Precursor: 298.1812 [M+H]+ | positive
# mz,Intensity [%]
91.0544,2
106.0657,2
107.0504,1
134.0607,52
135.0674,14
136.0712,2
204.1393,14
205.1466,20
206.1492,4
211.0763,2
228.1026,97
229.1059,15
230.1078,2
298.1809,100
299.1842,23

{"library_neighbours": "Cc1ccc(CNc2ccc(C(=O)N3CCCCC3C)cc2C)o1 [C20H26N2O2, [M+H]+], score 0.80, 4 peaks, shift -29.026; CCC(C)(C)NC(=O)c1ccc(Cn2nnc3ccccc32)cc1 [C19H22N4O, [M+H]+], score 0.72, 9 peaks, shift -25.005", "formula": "C19H23NO2", "smiles": "CC(C)C(C)NC(=O)c1ccc(COc2ccccc2)cc1", "instrument": "Bruker timsTOF Pro 2", "collision_energy": "20 eV", "ccs": "182.8"}
